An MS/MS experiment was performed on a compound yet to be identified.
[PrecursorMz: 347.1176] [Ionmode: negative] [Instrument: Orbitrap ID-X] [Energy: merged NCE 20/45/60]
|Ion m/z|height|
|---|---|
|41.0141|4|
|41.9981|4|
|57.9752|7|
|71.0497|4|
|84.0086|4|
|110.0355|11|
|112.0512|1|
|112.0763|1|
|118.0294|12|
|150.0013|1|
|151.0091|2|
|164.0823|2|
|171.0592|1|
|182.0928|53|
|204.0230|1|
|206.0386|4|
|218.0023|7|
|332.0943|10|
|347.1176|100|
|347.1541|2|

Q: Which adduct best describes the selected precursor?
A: [M-H]-
Q: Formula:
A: C16H20N4O3S
Q: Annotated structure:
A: COc1ccc(-c2nnc(NC(=O)N3CC(O)C(C)(C)C3)s2)cc1
Q: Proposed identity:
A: 4-hydroxy-N-[5-(4-methoxyphenyl)-1,3,4-thiadiazol-2-yl]-3,3-dimethylpyrrolidine-1-carboxamide
